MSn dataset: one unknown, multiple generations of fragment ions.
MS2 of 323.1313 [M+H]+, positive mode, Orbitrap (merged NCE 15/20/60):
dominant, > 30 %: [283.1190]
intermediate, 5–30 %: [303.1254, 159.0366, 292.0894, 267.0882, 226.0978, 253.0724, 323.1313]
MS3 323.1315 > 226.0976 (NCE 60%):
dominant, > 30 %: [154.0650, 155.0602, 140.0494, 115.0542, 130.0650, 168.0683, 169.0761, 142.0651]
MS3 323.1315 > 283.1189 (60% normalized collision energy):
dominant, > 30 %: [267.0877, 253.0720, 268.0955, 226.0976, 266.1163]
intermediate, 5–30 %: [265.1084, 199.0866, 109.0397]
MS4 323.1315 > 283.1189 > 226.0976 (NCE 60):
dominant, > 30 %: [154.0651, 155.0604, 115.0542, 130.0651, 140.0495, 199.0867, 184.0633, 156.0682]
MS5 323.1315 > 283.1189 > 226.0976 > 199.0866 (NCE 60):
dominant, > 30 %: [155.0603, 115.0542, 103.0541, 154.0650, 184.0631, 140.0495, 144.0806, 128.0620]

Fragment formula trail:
C15H17F2N4O2+ -(C2H5F2NO)-> C13H12N3O+
C15H17F2N4O2+ -(F2H2)-> C15H15N4O2+ -(C2H3NO)-> C13H12N3O+ -(CHN)-> C12H11N2O+
Molecular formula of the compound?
C15H16F2N4O2
Molecular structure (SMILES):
CNC(=O)c1ccc(C)c(NC(=O)c2cn(C)nc2C(F)F)c1
